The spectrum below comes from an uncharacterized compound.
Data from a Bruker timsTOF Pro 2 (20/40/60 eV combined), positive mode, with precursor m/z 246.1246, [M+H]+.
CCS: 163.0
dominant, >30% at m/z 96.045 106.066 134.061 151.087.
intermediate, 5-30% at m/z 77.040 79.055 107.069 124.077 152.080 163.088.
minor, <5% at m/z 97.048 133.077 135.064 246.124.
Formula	C13H15N3O2
Smiles	CCc1ccnc(C(=O)NCc2cnoc2C)c1
Name	4-ethyl-N-[(5-methyl-1,2-oxazol-4-yl)methyl]pyridine-2-carboxamide
